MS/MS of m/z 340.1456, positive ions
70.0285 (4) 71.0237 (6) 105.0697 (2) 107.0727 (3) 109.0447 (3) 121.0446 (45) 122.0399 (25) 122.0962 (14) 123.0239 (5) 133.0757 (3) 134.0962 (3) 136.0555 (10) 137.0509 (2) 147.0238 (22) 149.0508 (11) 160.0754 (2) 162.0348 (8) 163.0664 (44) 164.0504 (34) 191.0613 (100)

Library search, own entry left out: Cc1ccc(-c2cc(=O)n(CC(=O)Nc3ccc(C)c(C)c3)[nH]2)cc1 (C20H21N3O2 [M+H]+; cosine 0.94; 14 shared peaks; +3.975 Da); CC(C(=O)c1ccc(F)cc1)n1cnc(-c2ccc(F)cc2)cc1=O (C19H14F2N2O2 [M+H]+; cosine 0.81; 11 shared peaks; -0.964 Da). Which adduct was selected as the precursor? [M+H]+. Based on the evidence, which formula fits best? C19H18FN3O2. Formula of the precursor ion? C19H19FN3O2+. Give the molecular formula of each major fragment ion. 191.0613 C10H8FN2O+; 163.0664 C9H8FN2+; 162.0348 C9H5FNO+; 149.0508 C8H6FN2+; 122.0962 C8H12N+. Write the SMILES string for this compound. Cc1ccc(C)c(NC(=O)Cn2[nH]c(-c3ccc(F)cc3)cc2=O)c1. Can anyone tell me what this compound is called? N-(2,5-DIMETHYLPHENYL)-2-[3-(4-FLUOROPHENYL)-5-OXO-2,5-DIHYDRO-1H-PYRAZOL-1-YL]ACETAMIDE. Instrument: Orbitrap ID-X. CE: 60% (normalized).
